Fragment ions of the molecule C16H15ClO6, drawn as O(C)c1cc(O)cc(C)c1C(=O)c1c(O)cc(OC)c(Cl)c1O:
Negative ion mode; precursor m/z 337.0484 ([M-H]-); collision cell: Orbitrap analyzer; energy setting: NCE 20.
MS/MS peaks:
MZ=305.0207|INT=100.0 (C15H10ClO5-),
MZ=198.9798|INT=5.5 (C8H4ClO4-),
MZ=337.0470|INT=4.8 (C16H14ClO6-),
MZ=239.0340|INT=3.3 (C14H7O4-),
MZ=149.0242|INT=3.1 (C8H5O3-),
MZ=289.9975|INT=2.7 (C14H7ClO5-)
